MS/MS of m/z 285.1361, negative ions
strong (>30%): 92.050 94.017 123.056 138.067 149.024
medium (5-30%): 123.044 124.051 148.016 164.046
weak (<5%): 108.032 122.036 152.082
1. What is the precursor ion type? [M-H]-
2. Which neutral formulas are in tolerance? C15H18N4O2 (+1.4 ppm), C10H21F3N4S (-1.8 ppm), C10H18F4N4O (+5.9 ppm), C14H22O6 (+6.1 ppm), C11H24ClFN2O3 (-9.0 ppm); 24 CHNOPSFCl formulas within 10 ppm
3. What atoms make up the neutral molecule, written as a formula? C15H18N4O2
4. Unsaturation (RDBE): 9
5. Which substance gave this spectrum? 2-[(6-ethoxypyrimidin-4-yl)(methyl)amino]-N-phenylacetamide
6. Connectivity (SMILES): CCOc1cc(N(C)CC(=O)Nc2ccccc2)ncn1
7. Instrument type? Bruker timsTOF Pro 2
8. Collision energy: 40 eV
9. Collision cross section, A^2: 171.4
